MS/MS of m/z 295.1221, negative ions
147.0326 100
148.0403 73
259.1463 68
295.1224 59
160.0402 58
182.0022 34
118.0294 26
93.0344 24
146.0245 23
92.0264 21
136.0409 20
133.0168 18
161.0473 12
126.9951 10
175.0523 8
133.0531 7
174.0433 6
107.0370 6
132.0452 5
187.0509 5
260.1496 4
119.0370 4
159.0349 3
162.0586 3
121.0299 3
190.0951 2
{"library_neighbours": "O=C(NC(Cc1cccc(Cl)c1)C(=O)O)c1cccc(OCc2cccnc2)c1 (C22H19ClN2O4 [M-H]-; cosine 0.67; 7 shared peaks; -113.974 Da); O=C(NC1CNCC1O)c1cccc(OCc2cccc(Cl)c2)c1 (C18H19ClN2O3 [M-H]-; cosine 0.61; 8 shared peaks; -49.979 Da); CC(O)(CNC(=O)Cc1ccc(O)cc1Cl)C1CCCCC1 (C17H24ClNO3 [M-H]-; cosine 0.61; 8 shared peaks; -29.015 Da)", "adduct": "[M-H]-", "candidate_formulas": "C15H21ClN2O2 (+0.7 ppm), C14H21N2O3P (+1.3 ppm), C11H19F3N4S (+3.8 ppm), C8H17F5N4O2 (+7.5 ppm), C10H21FN4O3S (-8.3 ppm); 29 CHNOPSFCl formulas within 10 ppm", "formula": "C15H21ClN2O2", "smiles": "O=C(NCCN1CCCCCC1)c1cc(O)ccc1Cl", "instrument": "Bruker timsTOF Pro 2", "collision_energy": "40 eV", "ccs": "176.9"}
